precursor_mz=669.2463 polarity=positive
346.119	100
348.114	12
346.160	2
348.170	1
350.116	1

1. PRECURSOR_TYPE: [2M+Na]+
2. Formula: C17H22ClNO3
3. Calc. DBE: 7
4. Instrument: Bruker timsTOF Pro 2
5. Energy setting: 40 eV
6. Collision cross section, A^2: 266.7
